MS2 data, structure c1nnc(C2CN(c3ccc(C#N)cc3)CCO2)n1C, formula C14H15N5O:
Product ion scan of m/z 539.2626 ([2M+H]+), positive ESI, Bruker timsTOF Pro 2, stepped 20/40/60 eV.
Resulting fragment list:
mz,intensity,formula
84.0546,9,C3H6N3+
173.0713,16,C10H9N2O+
188.0919,4,
270.1356,100,C14H16N5O+
CCS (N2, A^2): 215.1
